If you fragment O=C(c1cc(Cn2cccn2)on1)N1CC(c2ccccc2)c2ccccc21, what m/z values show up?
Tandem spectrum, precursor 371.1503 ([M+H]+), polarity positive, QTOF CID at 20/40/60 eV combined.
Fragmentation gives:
116.0498:31 151.0547:28 167.0856:63 176.0621:80 177.0698:105 193.0891:70 194.0969:395 203.0735:182 204.0813:966 222.0921:1000 275.1185:29 371.1508:50
